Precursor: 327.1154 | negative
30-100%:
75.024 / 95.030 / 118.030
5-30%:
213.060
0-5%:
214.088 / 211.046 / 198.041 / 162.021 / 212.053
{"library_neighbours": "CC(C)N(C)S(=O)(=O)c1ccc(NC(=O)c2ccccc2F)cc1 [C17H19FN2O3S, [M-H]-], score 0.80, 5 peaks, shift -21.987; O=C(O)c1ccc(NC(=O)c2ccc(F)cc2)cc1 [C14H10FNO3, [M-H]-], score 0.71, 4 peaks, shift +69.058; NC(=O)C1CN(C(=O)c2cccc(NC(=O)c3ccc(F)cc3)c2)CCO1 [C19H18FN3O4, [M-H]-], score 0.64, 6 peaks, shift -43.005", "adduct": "[M-H]-", "candidate_formulas": "C9H19F2N6O3P (+0.7 ppm), C18H17FN2O3 (+1.1 ppm), C10H24N4O4S2 (-3.7 ppm), C13H17F5N2O2 (+5.1 ppm), C9H22FN6O2PS (-6.0 ppm); 60 CHNOPSFCl formulas within 10 ppm", "formula": "C18H17FN2O3", "precursor_ion": "C18H16FN2O3-", "fragments": "213.060 C13H8FNO-; 118.030 C7H4NO-; 95.030 C6H4F-; 75.024 C6H3-", "smiles": "O=C(Nc1ccc(C(=O)N2CCOCC2)cc1)c1cccc(F)c1", "instrument": "Bruker timsTOF Pro 2", "collision_energy": "60 eV", "ccs": "183.9"}
